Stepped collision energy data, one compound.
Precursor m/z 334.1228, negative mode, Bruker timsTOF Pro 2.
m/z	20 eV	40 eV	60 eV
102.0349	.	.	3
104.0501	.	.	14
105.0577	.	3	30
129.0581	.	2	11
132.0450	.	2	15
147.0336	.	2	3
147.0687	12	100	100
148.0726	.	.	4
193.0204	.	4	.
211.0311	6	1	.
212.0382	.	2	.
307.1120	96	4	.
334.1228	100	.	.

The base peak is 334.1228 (C16H20N3O3S-) when the collision energy is low and 147.0687 (C9H9NO-) when it is high.
adduct	[M-H]-
fragments	307.1120 C15H19N2O3S-, 147.0687 C9H9NO-, 132.0450 C8H6NO-, 129.0581 C9H7N-, 104.0501 C7H6N-
formula	C16H21N3O3S
smiles	CC(=O)Nc1cc(S(=O)(=O)N(C)C(C)(C#N)C2CC2)ccc1C
name	N-{5-[(1-cyano-1-cyclopropylethyl)(methyl)sulfamoyl]-2-methylphenyl}acetamide
